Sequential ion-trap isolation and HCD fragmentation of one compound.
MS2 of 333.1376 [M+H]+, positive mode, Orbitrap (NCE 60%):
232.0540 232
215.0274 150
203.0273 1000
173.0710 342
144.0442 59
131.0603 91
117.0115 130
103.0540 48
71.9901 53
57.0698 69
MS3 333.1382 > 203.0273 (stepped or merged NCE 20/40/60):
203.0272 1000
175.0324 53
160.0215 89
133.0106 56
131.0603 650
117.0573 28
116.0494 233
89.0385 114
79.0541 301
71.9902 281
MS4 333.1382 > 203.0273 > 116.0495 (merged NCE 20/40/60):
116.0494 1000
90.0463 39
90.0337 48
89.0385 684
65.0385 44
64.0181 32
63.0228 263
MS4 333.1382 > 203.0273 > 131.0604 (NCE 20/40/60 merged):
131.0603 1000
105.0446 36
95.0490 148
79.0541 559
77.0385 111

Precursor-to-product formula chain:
C16H21N4O2S+ -(C6H14N2O)-> C10H7N2OS+
Formula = C16H20N4O2S
Smiles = CC(C)(C)NC(=O)CSc1nc(=O)c(-c2ccccc2)c(N)[nH]1
